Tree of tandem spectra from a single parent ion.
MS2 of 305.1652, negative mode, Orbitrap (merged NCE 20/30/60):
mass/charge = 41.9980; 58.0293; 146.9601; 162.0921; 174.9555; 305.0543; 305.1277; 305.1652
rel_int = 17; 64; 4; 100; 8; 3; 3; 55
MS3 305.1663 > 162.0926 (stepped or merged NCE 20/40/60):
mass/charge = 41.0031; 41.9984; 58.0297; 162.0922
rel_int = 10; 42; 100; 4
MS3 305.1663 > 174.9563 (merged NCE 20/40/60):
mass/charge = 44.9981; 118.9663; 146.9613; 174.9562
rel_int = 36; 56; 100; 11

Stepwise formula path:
C20H21N2O- -(C10H9N)-> C10H12NO-
ADDUCT: [M-H]-
FORMULA: C20H22N2O
SMILES: Cc1cc2cc(CNC(=O)CCCc3ccccc3)ccc2[nH]1
NAME: N-[(2-methyl-1H-indol-5-yl)methyl]-4-phenylbutanamide
